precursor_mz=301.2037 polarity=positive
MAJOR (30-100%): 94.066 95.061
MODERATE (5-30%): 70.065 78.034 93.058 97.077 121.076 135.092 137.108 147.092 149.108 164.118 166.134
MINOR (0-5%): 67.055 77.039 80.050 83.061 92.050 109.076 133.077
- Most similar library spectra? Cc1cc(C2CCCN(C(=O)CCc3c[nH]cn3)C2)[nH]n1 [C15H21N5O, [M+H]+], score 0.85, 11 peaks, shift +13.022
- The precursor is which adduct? [M+H-H2O]+
- Possible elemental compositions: C16H31ClN2O2 (-1.3 ppm), C17H26N4O2 (+4.4 ppm), C14H27F5N2 (-7.7 ppm), C22H26N2 (-8.2 ppm), C10H23FN10O (+9.3 ppm); 14 CHNOPSFCl formulas within 10 ppm
- Chemical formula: C17H26N4O2
- How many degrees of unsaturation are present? 7
- Structure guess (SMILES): n1cc(C2OCCC2CNCc2c(CC)noc2CC)cn1C
- Instrument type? Bruker timsTOF Pro 2
- Collision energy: 60 eV
- Collision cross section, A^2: 163.1
